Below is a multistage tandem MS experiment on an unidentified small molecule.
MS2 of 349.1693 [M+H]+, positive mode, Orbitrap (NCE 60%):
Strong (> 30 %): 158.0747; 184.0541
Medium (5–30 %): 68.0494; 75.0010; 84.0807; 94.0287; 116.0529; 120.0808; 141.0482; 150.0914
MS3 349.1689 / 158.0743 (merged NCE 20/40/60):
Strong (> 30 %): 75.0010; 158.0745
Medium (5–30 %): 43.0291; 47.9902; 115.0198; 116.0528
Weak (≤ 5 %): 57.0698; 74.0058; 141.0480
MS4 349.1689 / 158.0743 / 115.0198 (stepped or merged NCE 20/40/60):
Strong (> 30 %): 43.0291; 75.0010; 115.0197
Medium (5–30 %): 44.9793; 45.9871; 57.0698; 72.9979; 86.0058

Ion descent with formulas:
C17H25N4O2S+, minus C11H13NO2 gives C6H12N3S+, minus C3H7 gives C3H5N3S+
{"formula": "C17H24N4O2S", "smiles": "CC(C)Cc1nnc(NC(=O)CC2(n3cccc3)CCOCC2)s1", "name": "EiM08-38804"}
